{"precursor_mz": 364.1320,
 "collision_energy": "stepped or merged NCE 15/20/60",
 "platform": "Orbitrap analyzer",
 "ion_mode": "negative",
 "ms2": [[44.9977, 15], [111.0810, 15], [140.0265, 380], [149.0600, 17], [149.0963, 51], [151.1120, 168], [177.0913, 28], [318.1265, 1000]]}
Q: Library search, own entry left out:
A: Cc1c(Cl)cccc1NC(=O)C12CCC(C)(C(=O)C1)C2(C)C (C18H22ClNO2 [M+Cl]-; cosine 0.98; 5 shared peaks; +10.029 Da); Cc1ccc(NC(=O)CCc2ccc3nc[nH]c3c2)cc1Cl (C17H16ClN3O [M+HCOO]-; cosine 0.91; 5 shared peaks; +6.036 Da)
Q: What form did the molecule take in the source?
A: [M+HCOO]-
Q: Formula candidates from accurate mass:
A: C18H22ClNO2 (-0.3 ppm), C11H21F4N3OS (-1.1 ppm), C13H23Cl2N5 (+2.3 ppm), C13H25ClF3NS (-3.2 ppm); 20 CHNOPSFCl formulas within 5 ppm
Q: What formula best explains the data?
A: C18H22ClNO2
Q: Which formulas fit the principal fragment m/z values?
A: 318.1265 C18H21ClNO2-
Q: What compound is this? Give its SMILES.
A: Cc1ccc(NC(=O)C23CCC(C)(C(=O)C2)C3(C)C)cc1Cl
